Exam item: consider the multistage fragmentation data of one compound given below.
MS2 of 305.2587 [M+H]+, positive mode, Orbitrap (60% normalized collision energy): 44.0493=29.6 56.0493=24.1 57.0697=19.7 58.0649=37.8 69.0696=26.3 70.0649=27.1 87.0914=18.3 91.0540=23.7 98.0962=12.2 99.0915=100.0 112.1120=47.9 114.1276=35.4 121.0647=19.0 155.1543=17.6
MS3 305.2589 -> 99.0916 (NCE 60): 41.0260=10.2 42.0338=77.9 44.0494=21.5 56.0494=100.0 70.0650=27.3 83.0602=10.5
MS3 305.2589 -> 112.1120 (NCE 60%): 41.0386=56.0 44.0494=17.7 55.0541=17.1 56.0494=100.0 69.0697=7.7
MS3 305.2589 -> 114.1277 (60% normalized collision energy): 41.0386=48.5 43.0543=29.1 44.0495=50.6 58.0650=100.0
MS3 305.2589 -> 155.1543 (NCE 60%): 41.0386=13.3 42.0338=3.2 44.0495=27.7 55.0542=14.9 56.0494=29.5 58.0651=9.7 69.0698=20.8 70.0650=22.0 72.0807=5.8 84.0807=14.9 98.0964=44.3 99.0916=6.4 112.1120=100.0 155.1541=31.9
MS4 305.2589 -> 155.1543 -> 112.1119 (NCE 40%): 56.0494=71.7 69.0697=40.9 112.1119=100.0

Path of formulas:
C19H33N2O+ -(C14H22O)-> C5H11N2+
C19H33N2O+ -(C12H19NO)-> C7H14N+
C19H33N2O+ -(C12H17NO)-> C7H16N+
C19H33N2O+ -(C10H14O)-> C9H19N2+ -(C2H5N)-> C7H14N+
Question: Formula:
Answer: C19H32N2O
Question: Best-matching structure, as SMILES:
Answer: CC(C)(C)c1ccccc1OCCCCCN1CCNCC1
Question: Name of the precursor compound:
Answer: 2-tert-butylphenyl 5-(1-piperazinyl)pentyl ether
